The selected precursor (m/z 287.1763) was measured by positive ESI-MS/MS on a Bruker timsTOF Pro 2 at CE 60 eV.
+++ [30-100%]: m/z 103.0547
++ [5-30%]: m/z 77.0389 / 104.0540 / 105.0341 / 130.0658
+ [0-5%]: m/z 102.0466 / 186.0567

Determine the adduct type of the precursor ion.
[M+H]+
MONOISOTOPIC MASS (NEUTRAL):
286.1681
Formula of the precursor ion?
C17H23N2O2+
What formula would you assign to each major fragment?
130.0658 C9H8N+, 77.0389 C6H5+
m/z 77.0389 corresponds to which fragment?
C6H5+
Neutral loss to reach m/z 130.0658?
C8H15NO2
Structurally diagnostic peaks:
77.0389 = phenyl
Write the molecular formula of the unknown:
C17H22N2O2
double_bond_equivalents:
8
Which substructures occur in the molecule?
amide; benzene ring
Which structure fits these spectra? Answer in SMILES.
CCC(C)(CC)NC(=O)Cc1coc(-c2ccccc2)n1
